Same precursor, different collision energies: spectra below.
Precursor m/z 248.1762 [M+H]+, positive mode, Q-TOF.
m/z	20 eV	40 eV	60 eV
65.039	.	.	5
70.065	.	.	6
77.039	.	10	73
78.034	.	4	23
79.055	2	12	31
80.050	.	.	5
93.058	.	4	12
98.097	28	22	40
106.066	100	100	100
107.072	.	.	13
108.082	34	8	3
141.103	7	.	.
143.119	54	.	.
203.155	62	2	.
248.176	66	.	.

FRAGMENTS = 203.155 C13H19N2+, 143.119 C7H15N2O+, 108.082 C7H10N+, 106.066 C7H8N+, 98.097 C6H12N+, 93.058 C6H7N+, 79.055 C6H7+, 78.034 C5H4N+
FORMULA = C14H21N3O
SMILES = n1cccc(CN2CCCCC2(C)C(N)=O)c1C
